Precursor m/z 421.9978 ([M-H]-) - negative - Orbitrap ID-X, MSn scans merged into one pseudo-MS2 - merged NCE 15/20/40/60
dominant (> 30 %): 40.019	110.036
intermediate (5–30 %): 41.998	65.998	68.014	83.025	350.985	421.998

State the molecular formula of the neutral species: C17H12Cl3N5O2. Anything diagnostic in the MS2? 41.998 = cyanate. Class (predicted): Benzenoids > Benzene and substituted derivatives > Benzophenones. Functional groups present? amide, ketone, benzene ring, aryl chloride. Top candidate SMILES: NC(=O)c1nnn(Cc2cc(Cl)c(C(=O)c3ccc(Cl)cc3)c(Cl)c2)c1N. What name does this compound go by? Carboxyamidotriazole.
